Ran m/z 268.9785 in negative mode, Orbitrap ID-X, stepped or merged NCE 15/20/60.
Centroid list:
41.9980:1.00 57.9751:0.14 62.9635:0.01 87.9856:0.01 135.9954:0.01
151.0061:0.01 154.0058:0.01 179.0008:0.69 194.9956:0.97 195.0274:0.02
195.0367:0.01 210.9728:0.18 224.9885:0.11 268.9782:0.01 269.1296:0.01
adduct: [M-H]-
formula: C10H7ClN2O3S
groups: carboxylic acid, thioether, benzene ring, aryl chloride
smiles: O=C(O)CSc1nnc(-c2ccc(Cl)cc2)o1
